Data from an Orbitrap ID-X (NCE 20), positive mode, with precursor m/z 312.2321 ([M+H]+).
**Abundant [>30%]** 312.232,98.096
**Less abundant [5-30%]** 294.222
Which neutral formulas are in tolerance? C21H29NO (-0.3 ppm), C11H27F2N7O (+1.0 ppm), C16H29F4N (+3.9 ppm); 6 CHNOPSFCl formulas within 5 ppm. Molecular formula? C21H29NO. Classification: Organic nitrogen compounds > Organonitrogen compounds > Amines. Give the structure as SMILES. C1CCCN(CCC(O)(c2ccccc2)C2CC3C=CC2C3)C1. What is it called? biperiden.
